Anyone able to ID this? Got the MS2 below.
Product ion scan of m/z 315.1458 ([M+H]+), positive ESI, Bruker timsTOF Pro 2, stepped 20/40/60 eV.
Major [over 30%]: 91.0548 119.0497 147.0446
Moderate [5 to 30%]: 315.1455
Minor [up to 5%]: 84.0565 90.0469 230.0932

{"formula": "C16H18N4O3", "smiles": "O1Cc2ccc(C(=O)N3CCOCC3c3ncnn3C)cc2C1"}
